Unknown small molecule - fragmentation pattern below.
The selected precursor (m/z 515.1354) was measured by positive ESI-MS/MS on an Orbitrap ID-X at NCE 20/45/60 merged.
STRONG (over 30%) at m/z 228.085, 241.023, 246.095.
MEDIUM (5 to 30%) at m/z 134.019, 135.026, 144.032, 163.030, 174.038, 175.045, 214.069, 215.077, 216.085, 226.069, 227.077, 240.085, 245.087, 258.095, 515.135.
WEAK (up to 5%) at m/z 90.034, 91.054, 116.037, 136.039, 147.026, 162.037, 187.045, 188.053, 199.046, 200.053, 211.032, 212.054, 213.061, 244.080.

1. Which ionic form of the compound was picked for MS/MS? [M+H]+
2. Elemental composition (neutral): C25H21F3N4O3S
3. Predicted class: Organoheterocyclic compounds > Azoles > Oxadiazoles
4. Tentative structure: O=C(NCC1(c2nc(-c3ccccc3)cs2)CCOCC1)c1cccc(-c2noc(C(F)(F)F)n2)c1
